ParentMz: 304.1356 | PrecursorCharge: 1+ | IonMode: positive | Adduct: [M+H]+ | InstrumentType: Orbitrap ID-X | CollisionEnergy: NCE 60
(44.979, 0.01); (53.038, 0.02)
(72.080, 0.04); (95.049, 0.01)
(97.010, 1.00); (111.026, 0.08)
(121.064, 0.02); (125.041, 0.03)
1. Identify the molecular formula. C17H21NO2S
2. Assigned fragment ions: 111.026 C6H7S+, 97.010 C5H5S+, 72.080 C4H10N+
3. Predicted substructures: amide, benzene ring, thiophene
4. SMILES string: CCCN(Cc1ccsc1)C(=O)C(C)Oc1ccccc1
